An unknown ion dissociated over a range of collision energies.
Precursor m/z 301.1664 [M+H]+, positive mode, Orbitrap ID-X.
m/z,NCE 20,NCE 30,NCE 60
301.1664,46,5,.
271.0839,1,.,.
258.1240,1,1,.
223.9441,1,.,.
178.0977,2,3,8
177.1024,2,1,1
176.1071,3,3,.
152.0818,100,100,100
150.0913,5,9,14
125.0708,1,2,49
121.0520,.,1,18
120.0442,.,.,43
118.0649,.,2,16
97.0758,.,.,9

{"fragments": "152.0818 C7H10N3O+; 150.0913 C9H12NO+; 121.0520 C7H7NO+; 120.0442 C7H6NO+; 118.0649 C8H8N+", "formula": "C16H20N4O2", "smiles": "COc1ccccc1N1CCN(c2nccn(C)c2=O)CC1"}
